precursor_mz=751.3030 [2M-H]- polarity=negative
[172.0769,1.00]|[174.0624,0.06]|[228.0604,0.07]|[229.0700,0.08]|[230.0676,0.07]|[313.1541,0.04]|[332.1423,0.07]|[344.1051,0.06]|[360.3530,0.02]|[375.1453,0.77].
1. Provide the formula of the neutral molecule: C21H20N4O3
2. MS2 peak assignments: 375.1453 C21H19N4O3-, 344.1051 C20H14N3O3-, 172.0769 C11H10NO-
3. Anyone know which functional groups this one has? amide, phenol, benzene ring, pyridine, pyrazole
4. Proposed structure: c12cc(O)ccc1CN(C(=O)c1ccc(=O)n(-c3cnn(C)c3)c1)CC21CC1
5. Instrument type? Bruker timsTOF Pro 2
6. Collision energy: 60 eV
7. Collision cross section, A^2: 264.3
